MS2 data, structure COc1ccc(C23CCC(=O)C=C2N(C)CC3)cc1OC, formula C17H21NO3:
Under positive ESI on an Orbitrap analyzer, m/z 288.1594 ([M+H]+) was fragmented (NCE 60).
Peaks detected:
mass_to_charge = [44.050,81.033,122.097,123.044,133.052,133.089,135.068,148.076,149.084,150.091,151.099,216.103,217.110,218.118,230.118,243.126,244.133,258.113,272.128,288.160]
intensity = [11,4,9,3,6,5,6,38,6,66,5,4,6,10,5,5,16,4,100,5]
label = ["C2H6N+","C5H5O+","C8H12N+","C7H7O2+","C8H7NO+","C9H11N+","C8H9NO+","C9H10NO+","C9H11NO+","C9H12NO+","C9H13NO+","C13H14NO2+","C13H15NO2+","C13H16NO2+","C14H16NO2+","C15H17NO2+","C15H18NO2+","C15H16NO3+","C16H18NO3+","C17H22NO3+"]
